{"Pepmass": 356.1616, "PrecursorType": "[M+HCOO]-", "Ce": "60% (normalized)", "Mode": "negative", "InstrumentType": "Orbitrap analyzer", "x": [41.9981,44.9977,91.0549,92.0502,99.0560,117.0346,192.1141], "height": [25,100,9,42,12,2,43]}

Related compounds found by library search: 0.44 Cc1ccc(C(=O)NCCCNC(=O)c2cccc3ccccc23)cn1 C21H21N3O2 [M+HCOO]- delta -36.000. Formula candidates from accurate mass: C18H21N3O2 (+0.1 ppm), C9H23FN7O2P (-0.3 ppm), C12H27Cl2N5 (-3.1 ppm), C15H22FN3O3 (-3.6 ppm); 12 CHNOPSFCl formulas within 5 ppm. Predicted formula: C18H21N3O2. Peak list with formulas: 192.1141 C10H14N3O-, 92.0502 C6H6N-, 41.9981 CNO-. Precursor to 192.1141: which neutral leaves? C9H8O3. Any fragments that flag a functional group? 41.9981 = cyanate. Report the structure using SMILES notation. C(=O)(NCCCNC(=O)Cc1ccccc1)c1ccc(C)nc1. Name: 6-Methyl-N-(3-phenylacetylamino-propyl)-nicotinamide.
